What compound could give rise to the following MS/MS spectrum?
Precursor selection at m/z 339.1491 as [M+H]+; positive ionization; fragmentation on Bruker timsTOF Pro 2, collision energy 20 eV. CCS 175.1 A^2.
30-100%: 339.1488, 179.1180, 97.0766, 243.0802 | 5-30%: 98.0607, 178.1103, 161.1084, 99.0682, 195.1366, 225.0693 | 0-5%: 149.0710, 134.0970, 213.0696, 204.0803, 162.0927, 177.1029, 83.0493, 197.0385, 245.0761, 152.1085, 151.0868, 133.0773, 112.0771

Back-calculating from [M+H]+, 339.1491 - 1.0073 yields a neutral mass of 338.1418 Da.
Taking C15H22N4O3S from the 53 candidates at 10 ppm (+1.7 ppm error, RDBE 7).
My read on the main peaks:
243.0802 C10H15N2O3S+, loss of C5H8N2
179.1180 C10H15N2O+, loss of C5H8N2O2S
178.1103 C10H14N2O+, loss of C5H9N2O2S
98.0607 C5H8NO+, loss of C10H15N3O2S
97.0766 C5H9N2+, loss of C10H14N2O3S
Substructures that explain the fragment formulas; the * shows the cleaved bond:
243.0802 *C1OCCCC1NS(=O)(=O)CC1(C#N)CC1
179.1180 *C1CCCOC1c1cnn(CC)c1
178.1103 *C1CCCOC1c1cnn(CC)c1
98.0607 *NC1CCCOC1*
Formula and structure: C15H22N4O3S; CCn1cc(C2OCCCC2NS(=O)(=O)CC2(C#N)CC2)cn1
